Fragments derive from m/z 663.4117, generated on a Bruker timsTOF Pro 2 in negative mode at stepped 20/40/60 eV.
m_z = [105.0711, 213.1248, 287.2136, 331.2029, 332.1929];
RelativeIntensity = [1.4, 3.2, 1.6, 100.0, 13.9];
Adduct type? [2M-H]-
What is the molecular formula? C19H28N2O3
Annotated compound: 2-[1-({[2-(2-methylphenyl)ethyl]carbamoyl}methyl)azepan-4-yl]acetic acid
Which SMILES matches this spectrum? Cc1ccccc1CCNC(=O)CN1CCCC(CC(=O)O)CC1
